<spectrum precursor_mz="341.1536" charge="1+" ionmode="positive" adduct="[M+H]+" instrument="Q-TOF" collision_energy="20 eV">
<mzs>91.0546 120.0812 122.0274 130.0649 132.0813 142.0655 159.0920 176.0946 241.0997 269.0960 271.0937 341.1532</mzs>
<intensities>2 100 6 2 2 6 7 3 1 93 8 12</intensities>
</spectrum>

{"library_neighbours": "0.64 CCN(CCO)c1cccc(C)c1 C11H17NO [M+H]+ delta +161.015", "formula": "C16H24N2O4S", "groups": "amide; sulfonamide; benzene ring; morpholine", "smiles": "c1ccc(C2CN(C(=O)CNS(=O)(=O)CC)C(C)(C)CO2)cc1", "name": "N-[2-(5,5-dimethyl-2-phenylmorpholin-4-yl)-2-oxoethyl]ethane-1-sulfonamide"}
